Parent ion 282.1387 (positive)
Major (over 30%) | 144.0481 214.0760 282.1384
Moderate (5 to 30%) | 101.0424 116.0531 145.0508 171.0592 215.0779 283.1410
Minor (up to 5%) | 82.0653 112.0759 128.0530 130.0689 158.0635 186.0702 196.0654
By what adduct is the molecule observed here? [M+H]+. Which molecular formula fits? C12H19N5OS. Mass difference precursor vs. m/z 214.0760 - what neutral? C5H8. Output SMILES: O=C1NCCCCC1Sc1nnnn1C1CCCC1. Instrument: Bruker timsTOF Pro 2. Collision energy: 20 eV. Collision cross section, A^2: 162.8.
